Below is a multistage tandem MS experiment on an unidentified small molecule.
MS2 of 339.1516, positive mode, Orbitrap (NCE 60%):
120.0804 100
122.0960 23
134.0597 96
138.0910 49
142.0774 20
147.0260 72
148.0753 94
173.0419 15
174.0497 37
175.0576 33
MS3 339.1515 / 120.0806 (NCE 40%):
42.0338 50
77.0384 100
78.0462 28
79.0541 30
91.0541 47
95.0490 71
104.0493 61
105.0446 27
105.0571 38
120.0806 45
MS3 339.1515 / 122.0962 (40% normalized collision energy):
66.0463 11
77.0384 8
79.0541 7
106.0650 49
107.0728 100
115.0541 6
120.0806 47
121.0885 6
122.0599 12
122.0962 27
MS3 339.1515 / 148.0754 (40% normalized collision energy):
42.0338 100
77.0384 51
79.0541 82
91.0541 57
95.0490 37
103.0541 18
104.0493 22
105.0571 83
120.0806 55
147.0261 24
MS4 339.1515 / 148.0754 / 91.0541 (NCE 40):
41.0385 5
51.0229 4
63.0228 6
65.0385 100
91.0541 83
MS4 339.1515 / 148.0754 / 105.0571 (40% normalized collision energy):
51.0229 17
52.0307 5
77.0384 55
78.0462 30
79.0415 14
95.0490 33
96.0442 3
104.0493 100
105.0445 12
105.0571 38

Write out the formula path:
C20H23N2OS+, minus C12H13NOS gives C8H10N+
C20H23N2OS+, minus C12H11NOS gives C8H12N+
C20H23N2OS+, minus C11H13NS gives C9H10NO+, minus C2H3NO gives C7H7+
C20H23N2OS+, minus C11H13NS gives C9H10NO+, minus C2H3O gives C7H7N+
What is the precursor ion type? [M+H]+. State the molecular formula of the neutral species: C20H22N2OS. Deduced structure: CC(Cc1csc2ccccc12)NC(=O)c1cccc(N(C)C)c1.
